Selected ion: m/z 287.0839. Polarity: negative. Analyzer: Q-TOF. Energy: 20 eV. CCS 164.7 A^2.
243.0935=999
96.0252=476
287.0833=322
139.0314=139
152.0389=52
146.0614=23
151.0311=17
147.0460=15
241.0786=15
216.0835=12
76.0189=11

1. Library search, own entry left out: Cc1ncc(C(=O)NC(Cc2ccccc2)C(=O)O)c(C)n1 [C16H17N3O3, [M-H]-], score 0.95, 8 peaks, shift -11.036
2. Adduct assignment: [M-H]-
3. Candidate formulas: C15H13FN2O3 (+0.5 ppm), C8H10F2N8O2 (+5.9 ppm), C11H9FN8O (+9.9 ppm); 47 CHNOPSFCl formulas within 10 ppm
4. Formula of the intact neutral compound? C15H13FN2O3
5. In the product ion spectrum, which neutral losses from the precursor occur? CO2 (carbon dioxide) to 243.0935
6. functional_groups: carboxylic acid, amide, benzene ring, pyridine, aryl fluoride
7. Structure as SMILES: O=C(NC(Cc1ccccc1)C(=O)O)c1cncc(F)c1
